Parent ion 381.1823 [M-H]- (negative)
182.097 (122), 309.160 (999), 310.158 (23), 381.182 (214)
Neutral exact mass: 382.1893. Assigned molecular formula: C22H26N2O4. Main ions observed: 309.160 C19H21N2O2-; 182.097 C13H12N-. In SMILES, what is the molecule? Cc1ccc2nc(C3CC3)cc(C(=O)N(CCC(=O)O)CC3CCCO3)c2c1. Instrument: Bruker timsTOF Pro 2. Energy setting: 20 eV. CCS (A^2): 206.8.
